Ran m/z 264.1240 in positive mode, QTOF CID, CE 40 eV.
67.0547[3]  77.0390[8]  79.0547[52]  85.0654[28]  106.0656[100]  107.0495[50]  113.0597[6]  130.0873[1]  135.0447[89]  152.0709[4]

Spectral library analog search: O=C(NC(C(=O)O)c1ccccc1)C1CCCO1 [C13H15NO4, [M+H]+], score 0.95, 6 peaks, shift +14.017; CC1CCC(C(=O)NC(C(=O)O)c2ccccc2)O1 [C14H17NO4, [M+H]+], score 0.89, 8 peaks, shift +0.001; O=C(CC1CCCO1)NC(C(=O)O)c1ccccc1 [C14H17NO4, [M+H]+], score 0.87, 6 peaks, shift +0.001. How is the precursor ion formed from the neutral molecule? [M+H]+. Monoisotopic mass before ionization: 263.1158. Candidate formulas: C11H18FNO5 (-0.7 ppm), C15H13N5 (-1.4 ppm), C14H17NO4 (+3.7 ppm), C9H17F4NO3 (+8.6 ppm); 15 CHNOPSFCl formulas within 10 ppm. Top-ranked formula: C14H17NO4. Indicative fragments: 77.0390 = phenyl. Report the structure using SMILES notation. C1(C(=O)NC(C(=O)O)c2ccccc2)CCCOC1.
